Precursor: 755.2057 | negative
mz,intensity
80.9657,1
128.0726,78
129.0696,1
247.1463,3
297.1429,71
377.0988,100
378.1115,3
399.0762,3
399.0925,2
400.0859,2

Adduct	[2M-H]-
Neutral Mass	378.1061
Formula	C15H20F2N2O5S
Fragments	377.0988 C15H19F2N2O5S-, 128.0726 C6H10NO2-
Rdbe	6
Groups	carboxylic acid, sulfonamide, benzene ring, piperidine
Smiles	CC(NS(=O)(=O)N1CCC(C(=O)O)CC1)c1cccc(OC(F)F)c1
Name	1-({1-[3-(difluoromethoxy)phenyl]ethyl}sulfamoyl)piperidine-4-carboxylic acid
Instrument	Bruker timsTOF Pro 2
Collision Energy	60 eV
Ccs	249.5
